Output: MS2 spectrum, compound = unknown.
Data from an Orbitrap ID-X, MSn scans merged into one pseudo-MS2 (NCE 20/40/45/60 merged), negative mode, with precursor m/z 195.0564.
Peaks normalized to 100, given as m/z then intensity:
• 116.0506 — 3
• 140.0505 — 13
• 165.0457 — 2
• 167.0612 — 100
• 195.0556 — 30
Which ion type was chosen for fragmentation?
[M-H]-
Computed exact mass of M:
196.0637
What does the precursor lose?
CO (carbon monoxide) to 167.0612
Elemental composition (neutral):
C12H8N2O
Natural-product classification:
Alkaloids > Tryptophan alkaloids
Propose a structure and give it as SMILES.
O=Cc1nccc2c1[nH]c1ccccc12
Can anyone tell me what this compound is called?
9H-pyrido[3,4-b]indole-1-carbaldehyde
From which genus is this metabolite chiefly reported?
Picrasma
